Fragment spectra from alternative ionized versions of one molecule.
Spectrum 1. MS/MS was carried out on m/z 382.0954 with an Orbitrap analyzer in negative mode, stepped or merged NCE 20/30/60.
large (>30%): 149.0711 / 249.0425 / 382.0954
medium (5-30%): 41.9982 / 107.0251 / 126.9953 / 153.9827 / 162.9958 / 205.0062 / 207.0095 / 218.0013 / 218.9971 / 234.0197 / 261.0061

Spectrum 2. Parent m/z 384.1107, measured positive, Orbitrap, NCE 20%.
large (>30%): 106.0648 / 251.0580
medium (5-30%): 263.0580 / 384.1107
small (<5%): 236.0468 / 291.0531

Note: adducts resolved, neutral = 383.1027 from 382.0954 as [M-H]-; 383.1034 from 384.1107 as [M+H]+.
FORMULA	C20H18ClN3O3
FRAGMENTS	from the [M-H]- precursor, 249.0425 C12H10ClN2O2-, 205.0062 C11H6ClO2-, 162.9958 C9H4ClO-, 149.0711 C8H9N2O-, 126.9953 C6H4ClO-
NAME	2-anilino-N'-{[5-(3-chloro-4-methoxyphenyl)-2-furyl]methylene}acetohydrazide
SMILES	COc1ccc(-c2ccc(C=NNC(=O)CNc3ccccc3)o2)cc1Cl
